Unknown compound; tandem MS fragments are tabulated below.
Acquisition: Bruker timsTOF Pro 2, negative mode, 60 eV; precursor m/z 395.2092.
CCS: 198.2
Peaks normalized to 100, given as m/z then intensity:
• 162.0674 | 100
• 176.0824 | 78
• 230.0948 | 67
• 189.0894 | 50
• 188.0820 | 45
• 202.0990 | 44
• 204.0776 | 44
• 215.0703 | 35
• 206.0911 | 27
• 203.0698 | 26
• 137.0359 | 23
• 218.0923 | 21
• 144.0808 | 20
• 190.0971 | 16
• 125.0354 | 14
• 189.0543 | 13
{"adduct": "[M-H]-", "formula": "C22H28N4O3", "smiles": "Cc1cccc2c1CCN(C(=O)CCc1c(C)nc(N3CCOCC3)[nH]c1=O)C2"}
